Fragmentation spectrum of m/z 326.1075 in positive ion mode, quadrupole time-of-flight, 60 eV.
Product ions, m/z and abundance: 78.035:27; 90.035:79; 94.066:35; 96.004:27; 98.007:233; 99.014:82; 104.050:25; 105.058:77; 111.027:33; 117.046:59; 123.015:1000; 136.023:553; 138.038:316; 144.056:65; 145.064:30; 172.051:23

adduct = [M+H]+
formula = C16H15N5OS
name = N-[cyclopropyl(1,3-thiazol-2-yl)methyl]-3-(1H-1,2,4-triazol-1-yl)benzamide
smiles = O=C(NC(c1nccs1)C1CC1)c1cccc(-n2cncn2)c1
